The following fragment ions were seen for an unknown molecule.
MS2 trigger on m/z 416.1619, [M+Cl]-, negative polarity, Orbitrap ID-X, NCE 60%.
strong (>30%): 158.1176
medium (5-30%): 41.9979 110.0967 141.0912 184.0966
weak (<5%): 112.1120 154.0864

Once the [M+Cl]- adduct is accounted for, M = 416.1619 - 34.9694 = 381.1925 Da.
We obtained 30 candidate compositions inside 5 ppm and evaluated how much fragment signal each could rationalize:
C16H24FN7O3 +0.1 ppm, 99%
C18H27F4NO3 -0.5 ppm, 99%
C23H27NO4 -4.0 ppm, 99%
Fragment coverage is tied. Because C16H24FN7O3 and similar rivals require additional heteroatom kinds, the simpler C23H27NO4 is chosen (-4.0 ppm; RDBE 11).
Fragment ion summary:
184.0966 C9H14NO3-, loss of C14H13ClO
158.1176 C8H16NO2-, loss of C15H11ClO2
141.0912 C8H13O2-, loss of C15H14ClNO2
110.0967 C7H12N-, loss of C16H15ClO4
41.9979 CNO-, loss of C22H27ClO3; cyanate
Fragment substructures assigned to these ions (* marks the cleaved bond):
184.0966 *C(=O)NC(CCCCCC)C(=O)O
158.1176 *NC(CCCCCC)C(=O)O
141.0912 *C(CCCCCC)C(=O)O
110.0967 *NC(*)CCCCCC
Hence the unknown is CCCCCCC(NC(=O)OCC1c2ccccc2-c2ccccc21)C(=O)O, corresponding to C23H27NO4.
Stereochemical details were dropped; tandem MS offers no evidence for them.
